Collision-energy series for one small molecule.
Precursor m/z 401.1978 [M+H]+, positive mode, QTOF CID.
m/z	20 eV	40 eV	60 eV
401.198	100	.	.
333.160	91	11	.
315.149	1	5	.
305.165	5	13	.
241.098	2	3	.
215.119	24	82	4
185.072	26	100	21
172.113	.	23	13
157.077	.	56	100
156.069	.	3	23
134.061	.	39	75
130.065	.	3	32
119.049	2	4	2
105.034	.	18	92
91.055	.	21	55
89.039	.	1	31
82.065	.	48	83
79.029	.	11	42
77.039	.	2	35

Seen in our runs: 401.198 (C24H25N4O2+) tops the low-energy scan, 157.077 (C10H9N2+) tops the high-energy scan.
Formula	C24H24N4O2
Name	7-methyl-2-(1-{4-[(1H-pyrazol-1-yl)methyl]benzoyl}piperidin-4-yl)-1,3-benzoxazole
Smiles	Cc1cccc2nc(C3CCN(C(=O)c4ccc(Cn5cccn5)cc4)CC3)oc12
